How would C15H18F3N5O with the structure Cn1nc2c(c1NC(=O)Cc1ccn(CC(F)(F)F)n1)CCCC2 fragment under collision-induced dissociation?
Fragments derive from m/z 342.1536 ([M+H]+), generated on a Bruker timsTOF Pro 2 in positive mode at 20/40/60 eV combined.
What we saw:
strong (>30%): 152.1187 178.0979 342.1549
medium (5-30%): 110.0718 136.0510 153.1177 163.0481
weak (<5%): 135.0920 137.0954
CCS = 175.2
